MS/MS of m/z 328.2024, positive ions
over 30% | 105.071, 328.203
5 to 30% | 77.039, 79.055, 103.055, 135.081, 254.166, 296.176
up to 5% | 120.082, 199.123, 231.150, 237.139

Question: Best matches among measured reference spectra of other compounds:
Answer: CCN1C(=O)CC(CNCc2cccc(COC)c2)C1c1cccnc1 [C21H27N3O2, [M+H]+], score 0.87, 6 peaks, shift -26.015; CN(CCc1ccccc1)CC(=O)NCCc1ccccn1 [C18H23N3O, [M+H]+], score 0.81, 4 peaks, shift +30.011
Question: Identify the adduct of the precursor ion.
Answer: [M+H]+
Question: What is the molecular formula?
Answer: C19H25N3O2
Question: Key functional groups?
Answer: lactam; methoxy; benzene ring; pyrazole
Question: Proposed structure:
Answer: COCc1cccc(Cn2nc(C)c(C3CCCC(=O)N3)c2C)c1
Question: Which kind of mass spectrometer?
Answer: Bruker timsTOF Pro 2
Question: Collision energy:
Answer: stepped 20/40/60 eV
Question: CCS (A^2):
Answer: 186.5
